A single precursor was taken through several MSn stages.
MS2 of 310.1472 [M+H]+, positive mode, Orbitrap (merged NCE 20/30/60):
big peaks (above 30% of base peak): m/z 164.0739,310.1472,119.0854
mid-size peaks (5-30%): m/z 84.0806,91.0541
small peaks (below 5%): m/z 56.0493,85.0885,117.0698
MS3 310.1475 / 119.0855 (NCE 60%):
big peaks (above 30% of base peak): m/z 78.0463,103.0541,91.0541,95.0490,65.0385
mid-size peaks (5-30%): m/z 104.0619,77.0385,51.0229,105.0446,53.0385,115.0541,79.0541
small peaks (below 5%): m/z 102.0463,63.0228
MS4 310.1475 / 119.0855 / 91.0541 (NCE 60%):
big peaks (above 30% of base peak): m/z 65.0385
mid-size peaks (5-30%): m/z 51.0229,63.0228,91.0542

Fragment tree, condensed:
C16H24NO3S+, minus C7H13NO3S gives C9H11+, minus C2H4 gives C7H7+
Formula: C16H23NO3S
Name: 2-(3-ethylphenyl)-1-[3-(methanesulfonylmethyl)pyrrolidin-1-yl]ethan-1-one
Smiles: CCc1cccc(CC(=O)N2CCC(CS(C)(=O)=O)C2)c1
